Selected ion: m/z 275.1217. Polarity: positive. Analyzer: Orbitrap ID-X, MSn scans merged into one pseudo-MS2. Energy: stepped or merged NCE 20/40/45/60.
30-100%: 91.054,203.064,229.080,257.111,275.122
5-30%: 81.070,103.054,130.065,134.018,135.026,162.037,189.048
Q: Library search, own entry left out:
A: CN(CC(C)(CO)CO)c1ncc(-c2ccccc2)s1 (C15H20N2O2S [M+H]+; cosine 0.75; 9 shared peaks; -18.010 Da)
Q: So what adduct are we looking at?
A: [M+H]+
Q: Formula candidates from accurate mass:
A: C10H21F2O4P (-0.5 ppm), C9H17F3N2O4 (+1.4 ppm), C15H18N2OS (+1.6 ppm), C20H15F (-4.9 ppm); 12 CHNOPSFCl formulas within 5 ppm
Q: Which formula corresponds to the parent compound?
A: C15H18N2OS
Q: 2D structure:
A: OC1CCCN(c2ncc(-c3ccccc3)s2)CC1
